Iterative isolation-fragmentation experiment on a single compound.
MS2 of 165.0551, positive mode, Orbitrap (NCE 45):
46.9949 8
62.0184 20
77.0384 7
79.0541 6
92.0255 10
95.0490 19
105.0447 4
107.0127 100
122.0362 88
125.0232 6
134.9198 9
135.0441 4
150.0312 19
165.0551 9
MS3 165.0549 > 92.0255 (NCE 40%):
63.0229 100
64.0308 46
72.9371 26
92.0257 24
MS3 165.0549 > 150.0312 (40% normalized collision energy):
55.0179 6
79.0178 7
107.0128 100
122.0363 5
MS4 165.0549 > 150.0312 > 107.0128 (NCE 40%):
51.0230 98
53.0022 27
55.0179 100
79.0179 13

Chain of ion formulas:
C9H9O3+ -(C3H5O2)-> C6H4O+
C9H9O3+ -(CH3)-> C8H6O3+ -(C2H3O)-> C6H3O2+
adduct	[M+H-H2O]+
formula	C9H10O4
smiles	COc1cccc(OC)c1C(=O)O
name	2,6-DIMETHOXYBENZOIC ACID
